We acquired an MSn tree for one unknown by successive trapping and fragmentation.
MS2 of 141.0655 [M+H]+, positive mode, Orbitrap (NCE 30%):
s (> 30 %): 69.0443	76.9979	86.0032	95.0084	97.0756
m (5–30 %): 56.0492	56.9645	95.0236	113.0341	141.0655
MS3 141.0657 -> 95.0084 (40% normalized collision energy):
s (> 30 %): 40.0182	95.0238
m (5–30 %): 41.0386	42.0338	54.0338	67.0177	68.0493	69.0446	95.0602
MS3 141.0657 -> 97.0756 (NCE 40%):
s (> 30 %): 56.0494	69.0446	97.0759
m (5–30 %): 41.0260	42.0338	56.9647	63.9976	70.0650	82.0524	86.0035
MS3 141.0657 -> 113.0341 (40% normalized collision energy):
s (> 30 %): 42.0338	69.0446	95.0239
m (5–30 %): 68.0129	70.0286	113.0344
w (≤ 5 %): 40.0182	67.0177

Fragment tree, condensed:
C6H9N2O2+ -(CO2)-> C5H9N2+
C6H9N2O2+ -(C2H4)-> C4H5N2O2+
formula	C6H8N2O2
smiles	c1(C(=O)O)cnn(CC)c1
